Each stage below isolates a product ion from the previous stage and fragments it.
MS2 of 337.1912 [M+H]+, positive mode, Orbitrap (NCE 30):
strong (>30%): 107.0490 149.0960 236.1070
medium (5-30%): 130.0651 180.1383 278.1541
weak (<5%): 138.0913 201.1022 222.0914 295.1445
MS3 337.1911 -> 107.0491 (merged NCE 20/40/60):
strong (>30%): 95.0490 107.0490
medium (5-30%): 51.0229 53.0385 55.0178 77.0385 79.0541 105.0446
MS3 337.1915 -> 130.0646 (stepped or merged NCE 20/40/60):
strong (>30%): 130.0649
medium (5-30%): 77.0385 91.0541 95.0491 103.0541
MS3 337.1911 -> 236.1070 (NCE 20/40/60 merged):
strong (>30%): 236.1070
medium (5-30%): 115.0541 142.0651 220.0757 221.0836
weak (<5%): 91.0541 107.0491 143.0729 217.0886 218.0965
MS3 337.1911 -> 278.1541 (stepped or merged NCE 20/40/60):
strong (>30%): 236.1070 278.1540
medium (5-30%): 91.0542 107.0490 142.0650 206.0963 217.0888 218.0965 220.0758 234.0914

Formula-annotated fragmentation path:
C21H25N2O2+ -(C14H18N2O)-> C7H7O+
C21H25N2O2+ -(C12H17NO2)-> C9H8N+
C21H25N2O2+ -(C2H5NO)-> C19H20NO+
Suggest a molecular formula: C21H24N2O2
Propose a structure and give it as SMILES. CC(C)Oc1cccc(CN(C)C(=O)Cc2c[nH]c3ccccc23)c1
